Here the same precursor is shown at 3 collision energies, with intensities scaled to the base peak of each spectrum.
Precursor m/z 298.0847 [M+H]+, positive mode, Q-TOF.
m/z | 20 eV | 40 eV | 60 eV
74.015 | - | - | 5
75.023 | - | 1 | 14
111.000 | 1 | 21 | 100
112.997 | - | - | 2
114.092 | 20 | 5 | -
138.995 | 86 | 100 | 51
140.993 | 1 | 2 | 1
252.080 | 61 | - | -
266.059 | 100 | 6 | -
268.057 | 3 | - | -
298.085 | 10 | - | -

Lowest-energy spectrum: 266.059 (C13H13ClNO3+) on top. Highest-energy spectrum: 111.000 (C6H4Cl+) on top.
Q: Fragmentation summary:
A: 266.059 C13H13ClNO3+; 252.080 C13H15ClNO2+; 138.995 C7H4ClO+; 114.092 C6H12NO+; 111.000 C6H4Cl+; 75.023 C6H3+
Q: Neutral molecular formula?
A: C14H16ClNO4
Q: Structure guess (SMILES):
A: C1(COC)(C(=O)O)CCCN1C(=O)c1ccccc1Cl
